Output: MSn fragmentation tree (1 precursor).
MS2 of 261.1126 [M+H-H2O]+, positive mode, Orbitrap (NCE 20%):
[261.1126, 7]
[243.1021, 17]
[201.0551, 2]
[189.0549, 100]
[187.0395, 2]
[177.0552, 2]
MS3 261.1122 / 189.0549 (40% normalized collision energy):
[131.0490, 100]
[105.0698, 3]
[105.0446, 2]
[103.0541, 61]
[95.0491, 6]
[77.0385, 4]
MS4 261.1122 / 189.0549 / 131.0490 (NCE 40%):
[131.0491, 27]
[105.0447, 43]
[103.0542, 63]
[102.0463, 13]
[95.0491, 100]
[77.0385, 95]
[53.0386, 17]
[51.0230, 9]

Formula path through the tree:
C15H17O4+, minus C4H8O gives C11H9O3+, minus C2H2O2 gives C9H7O+
1. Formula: C15H18O5
2. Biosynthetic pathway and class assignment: Shikimates and Phenylpropanoids; Coumarins; Simple coumarins
3. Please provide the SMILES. COc1ccc2ccc(=O)oc2c1CC(O)C(C)(C)O
4. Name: Meranzin
5. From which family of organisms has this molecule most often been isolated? Rutaceae
